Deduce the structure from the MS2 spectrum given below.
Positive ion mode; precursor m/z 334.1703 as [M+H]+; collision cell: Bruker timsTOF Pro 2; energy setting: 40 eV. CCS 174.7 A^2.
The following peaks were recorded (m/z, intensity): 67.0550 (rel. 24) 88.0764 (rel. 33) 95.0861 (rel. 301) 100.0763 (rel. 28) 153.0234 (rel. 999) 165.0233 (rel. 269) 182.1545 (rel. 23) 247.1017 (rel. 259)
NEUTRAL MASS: 333.1623
PRECURSOR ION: C16H24N5OS+
FRAGMENTS: 247.1017 C12H15N4S+; 165.0233 C6H5N4S+; 153.0234 C5H5N4S+; 95.0861 C7H11+; 88.0764 C4H10NO+
NEUTRAL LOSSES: C4H9NO (morpholine) to 247.1017
DIAGNOSTIC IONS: 100.0763 = methylene-morpholinium
FORMULA: C16H23N5OS
RDBE: 8
GROUPS: tertiary amine; aniline nitrogen; morpholine; thiazole; pyrimidine
SMILES: c1nc(NCC2CCCCC2N2CCOCC2)c2ncsc2n1
NAME: rac-N-{[(1R,2R)-2-(morpholin-4-yl)cyclohexyl]methyl}-[1,3]thiazolo[5,4-d]pyrimidin-7-amine
